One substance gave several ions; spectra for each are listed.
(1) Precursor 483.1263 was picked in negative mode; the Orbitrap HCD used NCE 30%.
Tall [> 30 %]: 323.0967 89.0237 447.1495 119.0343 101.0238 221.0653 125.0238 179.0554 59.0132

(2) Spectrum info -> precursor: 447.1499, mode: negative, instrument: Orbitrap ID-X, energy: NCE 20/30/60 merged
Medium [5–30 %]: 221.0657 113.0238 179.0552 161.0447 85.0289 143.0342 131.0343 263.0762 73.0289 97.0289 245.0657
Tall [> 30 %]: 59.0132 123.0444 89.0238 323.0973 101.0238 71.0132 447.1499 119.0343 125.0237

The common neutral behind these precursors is 448.1569 from 483.1263 as [M+Cl]-, 448.1572 from 447.1499 as [M-H]-.
Best-fit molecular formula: C19H28O12. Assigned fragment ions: from the [M+Cl]- precursor, 447.1495 C19H27O12-, 323.0967 C12H19O10-, 119.0343 C4H7O4-, 101.0238 C4H5O3-, 89.0237 C3H5O3-. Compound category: Organic oxygen compounds / Organooxygen compounds. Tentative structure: Cc1cc(O)cc(OC2OC(COC3OC(CO)C(O)C(O)C3O)C(O)C(O)C2O)c1. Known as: Orcinol gentiobioside. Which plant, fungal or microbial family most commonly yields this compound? Hypoxidaceae.
